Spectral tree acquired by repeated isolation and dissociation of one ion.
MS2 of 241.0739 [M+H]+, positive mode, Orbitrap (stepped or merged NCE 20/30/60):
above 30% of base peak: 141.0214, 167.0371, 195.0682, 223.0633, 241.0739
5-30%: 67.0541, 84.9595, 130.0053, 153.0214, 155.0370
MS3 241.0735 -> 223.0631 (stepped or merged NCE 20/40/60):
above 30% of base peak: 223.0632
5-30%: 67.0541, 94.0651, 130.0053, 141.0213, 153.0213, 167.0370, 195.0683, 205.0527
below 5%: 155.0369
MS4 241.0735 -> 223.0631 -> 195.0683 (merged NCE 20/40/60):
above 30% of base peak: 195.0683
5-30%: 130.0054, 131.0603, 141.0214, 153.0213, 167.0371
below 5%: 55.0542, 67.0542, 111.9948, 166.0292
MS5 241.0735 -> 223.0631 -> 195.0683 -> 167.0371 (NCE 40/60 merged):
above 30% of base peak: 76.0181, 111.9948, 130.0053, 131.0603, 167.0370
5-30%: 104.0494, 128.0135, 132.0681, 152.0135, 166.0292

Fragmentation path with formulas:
C11H14ClN2O2+ -(H2O)-> C11H12ClN2O+ -(CO)-> C10H12ClN2+ -(C2H4)-> C8H8ClN2+
Formula: C11H13ClN2O2
Smiles: c1ccnc(N2CCCC(C(=O)O)C2)c1Cl
Name: 1-(3-chloropyridin-2-yl)piperidine-3-carboxylic acid
